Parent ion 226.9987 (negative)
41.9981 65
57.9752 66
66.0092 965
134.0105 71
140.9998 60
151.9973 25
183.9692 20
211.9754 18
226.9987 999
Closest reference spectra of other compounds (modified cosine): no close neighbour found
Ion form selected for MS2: [M-H]-
Exact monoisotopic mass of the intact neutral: 228.0066
Formula: C5H4N6O3S
Are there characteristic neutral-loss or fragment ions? 41.9981 = cyanate
Annotation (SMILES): CSc1nc2nnc([N+](=O)[O-])c(=O)n2[nH]1
What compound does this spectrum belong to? Riamilovir
Instrument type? Orbitrap ID-X
Collision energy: NCE 20/30/60 merged
